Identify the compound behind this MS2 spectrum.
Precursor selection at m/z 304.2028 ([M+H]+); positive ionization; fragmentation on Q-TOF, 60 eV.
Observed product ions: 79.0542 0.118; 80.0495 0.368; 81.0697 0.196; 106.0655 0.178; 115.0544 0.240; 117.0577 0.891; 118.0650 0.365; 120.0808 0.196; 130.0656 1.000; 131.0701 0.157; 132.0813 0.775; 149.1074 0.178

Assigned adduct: [M+H]+. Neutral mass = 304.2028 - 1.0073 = 303.1955 Da.
10 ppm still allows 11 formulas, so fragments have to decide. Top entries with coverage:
C10H25N9S +0.5 ppm, 26%
C17H25N3O2 +2.8 ppm, 100%
C10H22FN9O +7.9 ppm, 46%
C12H23F2N7 -9.2 ppm, 46%
Fragments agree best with C17H25N3O2, which has 7 rings plus double bonds and a +2.8 ppm error.
With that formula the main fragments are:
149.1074 C9H13N2+, loss of C8H13NO2
132.0813 C9H10N+, loss of C8H16N2O2
130.0656 C9H8N+, loss of C8H18N2O2
120.0808 C8H10N+, loss of C9H16N2O2
117.0577 C8H7N+, loss of C9H19N2O2
115.0544 C9H7+, loss of C8H19N3O2
106.0655 C7H8N+, loss of C10H18N2O2
81.0697 C6H9+, loss of C11H17N3O2
80.0495 C5H6N+, loss of C12H20N2O2
Taken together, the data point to CC(C)CCC(=O)NCC(=O)N1CCCC1c1cccnc1 (C17H25N3O2).
